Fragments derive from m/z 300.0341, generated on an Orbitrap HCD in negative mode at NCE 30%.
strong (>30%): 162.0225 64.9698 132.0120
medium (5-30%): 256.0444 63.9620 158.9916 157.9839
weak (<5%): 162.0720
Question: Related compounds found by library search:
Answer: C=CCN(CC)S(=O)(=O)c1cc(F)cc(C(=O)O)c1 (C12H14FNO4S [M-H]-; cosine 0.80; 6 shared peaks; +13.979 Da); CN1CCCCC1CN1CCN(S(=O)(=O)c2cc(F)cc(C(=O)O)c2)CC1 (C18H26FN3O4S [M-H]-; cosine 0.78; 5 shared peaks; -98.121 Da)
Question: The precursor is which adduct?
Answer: [M-H]-
Question: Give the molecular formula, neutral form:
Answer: C12H12FNO5S
Question: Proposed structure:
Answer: O=S(=O)(c1cc(F)cc(C(=O)O)c1)N1CCOC2CC21
